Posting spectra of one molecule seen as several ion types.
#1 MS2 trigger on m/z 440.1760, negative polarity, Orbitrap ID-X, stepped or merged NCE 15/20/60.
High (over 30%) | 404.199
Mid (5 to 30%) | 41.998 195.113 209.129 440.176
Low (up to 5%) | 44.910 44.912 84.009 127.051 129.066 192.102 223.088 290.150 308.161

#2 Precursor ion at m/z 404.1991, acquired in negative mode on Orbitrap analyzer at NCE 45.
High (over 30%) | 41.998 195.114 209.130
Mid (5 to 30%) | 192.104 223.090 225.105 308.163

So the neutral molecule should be 405.2066 from 440.1760 as [M+Cl]-, 405.2064 from 404.1991 as [M-H]-.
Which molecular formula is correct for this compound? C21H28FN3O4
Which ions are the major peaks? from the [M+Cl]- precursor, 404.199 C21H27FN3O4-, 209.129 C11H17N2O2-, 195.113 C10H15N2O2-, 41.998 CNO-
Resolved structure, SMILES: CC1CC(C)CC2(C1)NC(=O)N(CC(=O)NC(C)C(O)c1ccc(F)cc1)C2=O
